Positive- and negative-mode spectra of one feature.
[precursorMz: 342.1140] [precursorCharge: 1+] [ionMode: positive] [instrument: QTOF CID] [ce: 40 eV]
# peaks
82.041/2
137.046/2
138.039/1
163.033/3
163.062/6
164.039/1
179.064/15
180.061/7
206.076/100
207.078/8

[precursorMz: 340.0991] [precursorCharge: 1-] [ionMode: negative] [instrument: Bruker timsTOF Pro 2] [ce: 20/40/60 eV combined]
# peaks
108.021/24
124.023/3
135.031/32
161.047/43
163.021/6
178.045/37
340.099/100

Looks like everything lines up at 341.1067 from 342.1140 as [M+H]+, 341.1064 from 340.0991 as [M-H]- neutral.
Suggest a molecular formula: C15H15N7OS. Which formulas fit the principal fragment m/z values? from the [M+H]+ precursor, 206.076 C10H12N3S+, 180.061 C8H10N3S+, 163.062 C7H7N4O+, 163.033 C8H7N2S+. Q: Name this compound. 3-[1-({5,6-dimethylthieno[2,3-d]pyrimidin-4-yl}amino)ethyl]-7H,8H-[1,2,4]triazolo[4,3-a]pyrazin-8-one. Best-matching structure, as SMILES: Cc1sc2ncnc(NC(C)c3nnc4c(=O)[nH]ccn34)c2c1C.
